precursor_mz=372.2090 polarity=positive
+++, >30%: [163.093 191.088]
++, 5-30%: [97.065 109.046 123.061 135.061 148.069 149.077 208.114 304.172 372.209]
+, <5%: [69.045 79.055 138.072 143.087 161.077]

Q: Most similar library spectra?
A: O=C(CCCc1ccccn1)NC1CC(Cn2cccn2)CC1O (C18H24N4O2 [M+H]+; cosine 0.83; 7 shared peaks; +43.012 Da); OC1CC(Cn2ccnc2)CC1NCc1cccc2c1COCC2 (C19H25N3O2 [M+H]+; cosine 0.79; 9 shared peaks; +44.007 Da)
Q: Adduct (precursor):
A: [M+H]+
Q: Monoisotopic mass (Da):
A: 371.2009
Q: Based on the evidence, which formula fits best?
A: C21H26FN3O2
Q: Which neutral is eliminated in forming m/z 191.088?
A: C9H15N3O
Q: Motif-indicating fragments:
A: 109.046 = fluorobenzyl
Q: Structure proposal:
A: Cc1cc(CC2(C(=O)NC3CC(Cn4ccnc4)CC3O)CC2)ccc1F
Q: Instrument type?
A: Bruker timsTOF Pro 2
Q: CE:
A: 40 eV
Q: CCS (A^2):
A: 192.3
